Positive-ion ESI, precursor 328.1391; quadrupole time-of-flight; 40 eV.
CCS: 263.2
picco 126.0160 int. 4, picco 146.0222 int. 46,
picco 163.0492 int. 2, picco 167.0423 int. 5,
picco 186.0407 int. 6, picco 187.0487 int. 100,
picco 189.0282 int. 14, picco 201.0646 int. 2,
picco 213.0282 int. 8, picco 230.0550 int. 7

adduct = [M+H]+
formula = C14H16F3N5O
fragments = 186.0407 C8H4N5O+; 146.0222 C6H3F3N+
smiles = CC(C)(C)CNC(=O)c1cn(-c2ccc(C(F)(F)F)cn2)nn1
